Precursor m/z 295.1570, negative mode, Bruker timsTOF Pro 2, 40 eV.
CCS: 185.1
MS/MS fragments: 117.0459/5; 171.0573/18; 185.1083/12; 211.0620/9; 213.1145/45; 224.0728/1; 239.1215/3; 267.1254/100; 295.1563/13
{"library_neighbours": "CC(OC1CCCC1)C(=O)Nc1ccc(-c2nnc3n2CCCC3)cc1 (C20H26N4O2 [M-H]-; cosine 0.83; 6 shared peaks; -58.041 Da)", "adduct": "[M-H]-", "candidate_formulas": "C17H20N4O (+1.9 ppm), C17H28S2 (+3.5 ppm), C16H25ClN2O (-4.3 ppm), C10H25N4O4P (+9.9 ppm); 21 CHNOPSFCl formulas within 10 ppm", "formula": "C17H20N4O", "name": "N-(4-{5H,6H,7H,8H-[1,2,4]triazolo[4,3-a]pyridin-3-yl}phenyl)cyclobutanecarboxamide", "smiles": "O=C(Nc1ccc(-c2nnc3n2CCCC3)cc1)C1CCC1"}
